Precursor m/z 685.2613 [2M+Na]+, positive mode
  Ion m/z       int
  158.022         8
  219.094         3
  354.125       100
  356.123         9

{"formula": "C17H21N3O2S", "fragments": "354.125 C17H21N3NaO2S+, 158.022 C7H5NNaO2+", "smiles": "O=c1ccccn1CC(=O)N(C)CC1CCCc2sc(C)nc21", "instrument": "Bruker timsTOF Pro 2", "collision_energy": "stepped 20/40/60 eV", "ccs": "234.3"}
